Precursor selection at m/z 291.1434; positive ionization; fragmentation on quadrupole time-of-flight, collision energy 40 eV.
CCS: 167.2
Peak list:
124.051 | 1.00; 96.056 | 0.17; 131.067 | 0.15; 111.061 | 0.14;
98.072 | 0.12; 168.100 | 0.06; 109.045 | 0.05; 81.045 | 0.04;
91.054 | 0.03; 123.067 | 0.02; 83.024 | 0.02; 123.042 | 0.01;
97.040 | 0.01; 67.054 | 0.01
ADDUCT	[M+H]+
FORMULA	C12H17F3N4O
RDBE	5
GROUPS	urea; pyrazole; trifluoromethyl
SMILES	Cn1ccc(NC(=O)NC(C2CCCC2)C(F)(F)F)n1
